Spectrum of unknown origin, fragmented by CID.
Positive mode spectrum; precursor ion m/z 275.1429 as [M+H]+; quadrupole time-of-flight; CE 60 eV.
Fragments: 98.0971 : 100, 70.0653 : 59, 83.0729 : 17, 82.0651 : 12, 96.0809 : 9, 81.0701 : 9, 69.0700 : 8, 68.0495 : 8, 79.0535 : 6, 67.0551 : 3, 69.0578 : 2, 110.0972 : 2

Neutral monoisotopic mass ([M+H]+): 275.1429 - 1.0073 = 274.1356 Da
Accurate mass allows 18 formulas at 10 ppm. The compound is C12H22N2O3S (+1.9 ppm, 3 rings plus double bonds).
Sub-formulas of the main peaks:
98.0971 C6H12N+, loss of C6H11NO3S
96.0809 C6H10N+, loss of C6H13NO3S
83.0729 C5H9N+, loss of C7H14NO3S
82.0651 C5H8N+, loss of C7H15NO3S
70.0653 C4H8N+, loss of C8H15NO3S
Annotated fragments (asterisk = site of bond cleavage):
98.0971 *C1(C)CCCNC1
96.0809 *C1(C)CCCNC1
83.0729 *C1(*)CCCNC1
82.0651 *C1(*)CCCNC1
The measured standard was N-(1,1-dioxo-1lambda6-thian-3-yl)-3-methylpiperidine-3-carboxamide (C12H22N2O3S), SMILES CC1(C(=O)NC2CCCS(=O)(=O)C2)CCCNC1.
Stereo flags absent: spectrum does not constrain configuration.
